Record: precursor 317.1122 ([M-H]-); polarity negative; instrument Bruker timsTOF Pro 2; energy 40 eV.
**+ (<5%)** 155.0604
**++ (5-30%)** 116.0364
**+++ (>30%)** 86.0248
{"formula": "C14H17F3N2O3", "smiles": "O=C(NC(CO)CO)NC1(C(F)(F)F)CCc2ccccc21"}
